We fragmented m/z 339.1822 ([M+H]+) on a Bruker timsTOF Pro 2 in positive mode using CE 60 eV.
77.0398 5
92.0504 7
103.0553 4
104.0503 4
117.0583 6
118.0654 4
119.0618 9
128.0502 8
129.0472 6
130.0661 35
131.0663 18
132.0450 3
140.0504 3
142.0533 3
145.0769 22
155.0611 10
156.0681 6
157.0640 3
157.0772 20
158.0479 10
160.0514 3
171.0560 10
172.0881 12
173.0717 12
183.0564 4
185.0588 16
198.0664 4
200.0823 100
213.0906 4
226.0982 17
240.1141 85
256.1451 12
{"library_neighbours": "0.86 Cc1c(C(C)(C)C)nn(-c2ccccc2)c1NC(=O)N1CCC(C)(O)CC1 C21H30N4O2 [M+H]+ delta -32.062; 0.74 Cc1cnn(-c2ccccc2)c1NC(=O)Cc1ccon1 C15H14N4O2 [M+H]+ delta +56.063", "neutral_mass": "338.1743", "formula": "C19H22N4O2", "fragments": "256.1451 C15H18N3O+, 240.1141 C14H14N3O+, 200.0823 C11H10N3O+, 172.0881 C10H10N3+, 157.0772 C10H9N2+, 156.0681 C10H8N2+, 155.0611 C10H7N2+, 117.0583 C8H7N+", "smiles": "Cc1cc(C(=O)Nc2c(C)c(C(C)(C)C)nn2-c2ccccc2)no1"}
